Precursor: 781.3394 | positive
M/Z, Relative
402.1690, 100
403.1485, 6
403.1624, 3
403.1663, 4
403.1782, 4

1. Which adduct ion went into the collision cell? [2M+Na]+
2. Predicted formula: C19H21N7O2
3. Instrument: Bruker timsTOF Pro 2
4. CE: 40 eV
